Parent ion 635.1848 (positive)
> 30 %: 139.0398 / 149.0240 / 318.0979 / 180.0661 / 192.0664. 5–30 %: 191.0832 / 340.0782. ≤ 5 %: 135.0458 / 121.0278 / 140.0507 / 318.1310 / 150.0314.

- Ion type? [2M+H]+
- Mass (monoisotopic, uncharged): 317.0899
- What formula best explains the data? C16H15NO6
- Major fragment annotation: 318.0979 C16H16NO6+, 149.0240 C8H5O3+, 139.0398 C7H7O3+
- Structural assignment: Cc1oc(CN(C)C(=O)c2cccc3c2OCO3)cc1C(=O)O
- MS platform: Bruker timsTOF Pro 2
- CE: 40 eV
- CCS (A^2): 235.7
